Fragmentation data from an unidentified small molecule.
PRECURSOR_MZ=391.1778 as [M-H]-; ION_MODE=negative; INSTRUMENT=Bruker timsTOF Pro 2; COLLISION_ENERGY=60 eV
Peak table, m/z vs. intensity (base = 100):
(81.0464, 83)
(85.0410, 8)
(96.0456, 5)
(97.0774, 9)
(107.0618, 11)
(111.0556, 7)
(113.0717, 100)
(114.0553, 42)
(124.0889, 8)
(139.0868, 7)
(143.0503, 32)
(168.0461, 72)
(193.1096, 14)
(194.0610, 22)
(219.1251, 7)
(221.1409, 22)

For [M-H]- the neutral molecule weighs 391.1778 + 1.0073 = 392.1851.
Neutral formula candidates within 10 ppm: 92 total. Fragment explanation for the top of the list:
C22H24N4O3 +0.6 ppm, 100%
C15H24N10OS -1.1 ppm, 100%
C12H22F2N10O3 +1.6 ppm, 100%
C19H25FN4O4 -2.3 ppm, 100%
Fragment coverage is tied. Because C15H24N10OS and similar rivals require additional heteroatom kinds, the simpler C22H24N4O3 is chosen (+0.6 ppm; RDBE 13).
What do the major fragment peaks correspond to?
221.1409 C11H17N4O-, loss of C11H6O2
194.0610 C13H8NO-, loss of C9H15N3O2
193.1096 C9H13N4O-, loss of C13H10O2
168.0461 C11H6NO-, loss of C11H17N3O2
143.0503 C10H7O-, loss of C12H16N4O2
113.0717 C5H9N2O-, loss of C17H14N2O2
81.0464 C4H5N2-, loss of C18H18N2O3
Which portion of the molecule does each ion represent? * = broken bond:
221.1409 *N1CCCC1C(=O)NC(C)c1cnn(C)c1
143.0503 *c1ccc2ccccc2c1O
113.0717 *NC(=O)C1CCCN1*
81.0464 *c1cnn(C)c1
Compound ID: 1-(1-hydroxynaphthalene-2-carbonyl)-N-[1-(1-methyl-1H-pyrazol-4-yl)ethyl]pyrrolidine-2-carboxamide; molecular formula C22H24N4O3; SMILES CC(NC(=O)C1CCCN1C(=O)c1ccc2ccccc2c1O)c1cnn(C)c1
